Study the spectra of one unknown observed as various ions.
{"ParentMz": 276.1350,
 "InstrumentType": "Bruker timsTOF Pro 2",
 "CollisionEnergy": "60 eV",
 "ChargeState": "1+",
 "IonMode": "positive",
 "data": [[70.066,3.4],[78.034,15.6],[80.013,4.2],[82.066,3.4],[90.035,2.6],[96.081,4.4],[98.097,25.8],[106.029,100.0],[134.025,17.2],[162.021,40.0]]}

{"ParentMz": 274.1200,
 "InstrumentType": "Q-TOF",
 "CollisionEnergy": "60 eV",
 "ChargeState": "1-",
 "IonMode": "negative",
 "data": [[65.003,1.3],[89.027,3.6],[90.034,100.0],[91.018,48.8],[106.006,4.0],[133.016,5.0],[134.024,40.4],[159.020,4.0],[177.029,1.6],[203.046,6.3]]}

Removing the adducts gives 275.1277 from 276.1350 as [M+H]+, 275.1273 from 274.1200 as [M-H]-.
Question: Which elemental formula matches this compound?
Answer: C14H17N3O3
Question: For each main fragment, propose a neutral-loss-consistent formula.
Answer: from the [M+H]+ precursor, 134.025 C7H4NO2+, 106.029 C6H4NO+, 98.097 C6H12N+, 96.081 C6H10N+, 78.034 C5H4N+
Question: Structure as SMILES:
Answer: CN1CCC(NC(=O)c2cccc3oc(=O)[nH]c23)CC1
